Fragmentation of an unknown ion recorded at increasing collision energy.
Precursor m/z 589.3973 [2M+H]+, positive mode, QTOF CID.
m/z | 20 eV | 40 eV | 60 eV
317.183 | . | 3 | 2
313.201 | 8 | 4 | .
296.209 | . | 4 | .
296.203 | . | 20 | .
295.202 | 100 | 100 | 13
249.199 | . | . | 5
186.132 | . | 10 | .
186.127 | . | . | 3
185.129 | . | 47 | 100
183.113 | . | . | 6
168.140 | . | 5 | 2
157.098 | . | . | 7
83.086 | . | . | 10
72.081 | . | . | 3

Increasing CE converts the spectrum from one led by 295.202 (C16H27N2O3+) to one led by 185.129 (C9H17N2O2+).
Question: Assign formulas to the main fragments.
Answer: 295.202 C16H27N2O3+; 185.129 C9H17N2O2+
Question: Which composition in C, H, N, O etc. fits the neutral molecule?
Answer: C16H26N2O3
Question: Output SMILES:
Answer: O=C1OCCC1N1CCCN(C(=O)CC2CCCC2)CC1
